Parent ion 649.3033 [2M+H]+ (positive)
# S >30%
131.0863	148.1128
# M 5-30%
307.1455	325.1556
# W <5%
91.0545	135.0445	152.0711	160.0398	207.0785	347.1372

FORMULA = C19H20N2O3
FRAGMENTS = 325.1556 C19H21N2O3+; 307.1455 C19H19N2O2+; 148.1128 C10H14N+; 131.0863 C10H11+
SMILES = c1(CNC(=O)NCC2CC2c2ccccc2)cccc(C(=O)O)c1
NAME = 3-{[({[(1R,2R)-2-phenylcyclopropyl]methyl}carbamoyl)amino]methyl}benzoic acid
INSTRUMENT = Bruker timsTOF Pro 2
COLLISION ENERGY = 40 eV
CCS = 239.7
